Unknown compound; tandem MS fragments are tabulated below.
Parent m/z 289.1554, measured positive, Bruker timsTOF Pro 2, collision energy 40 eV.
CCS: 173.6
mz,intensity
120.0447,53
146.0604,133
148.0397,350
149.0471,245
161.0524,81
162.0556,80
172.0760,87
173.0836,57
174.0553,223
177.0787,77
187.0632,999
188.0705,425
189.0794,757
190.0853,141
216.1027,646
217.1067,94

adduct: [M+H]+
formula: C16H20N2O3
smiles: CCNC(=O)c1cc2c(OCC)cc3c(c2[nH]1)OC(C)C3
